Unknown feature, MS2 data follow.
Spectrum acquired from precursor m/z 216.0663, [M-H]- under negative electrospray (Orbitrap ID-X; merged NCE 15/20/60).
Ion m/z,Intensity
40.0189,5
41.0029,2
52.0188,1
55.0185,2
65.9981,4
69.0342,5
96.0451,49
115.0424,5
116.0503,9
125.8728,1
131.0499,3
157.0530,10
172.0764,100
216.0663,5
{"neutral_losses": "CO2 (carbon dioxide) to 172.0764", "formula": "C12H11NO3", "groups": "carboxylic acid; benzene ring", "smiles": "CCc1onc(-c2ccccc2)c1C(=O)O"}
